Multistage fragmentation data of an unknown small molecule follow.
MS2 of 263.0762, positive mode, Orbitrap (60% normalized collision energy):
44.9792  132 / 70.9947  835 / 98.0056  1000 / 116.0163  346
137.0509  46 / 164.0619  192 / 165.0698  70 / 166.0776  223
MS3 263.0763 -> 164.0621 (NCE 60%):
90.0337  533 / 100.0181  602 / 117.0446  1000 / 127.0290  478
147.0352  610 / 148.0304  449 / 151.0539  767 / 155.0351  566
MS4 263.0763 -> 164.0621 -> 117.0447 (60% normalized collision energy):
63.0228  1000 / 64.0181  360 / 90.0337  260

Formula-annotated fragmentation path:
C12H12FN4S+ -(C4H5NS)-> C8H7FN3+ -(CH2FN)-> C7H5N2+
- Adduct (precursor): [M+H]+
- Provide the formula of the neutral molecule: C12H11FN4S
- Structure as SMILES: Cn1c(NCc2cscn2)nc2c(F)cccc21
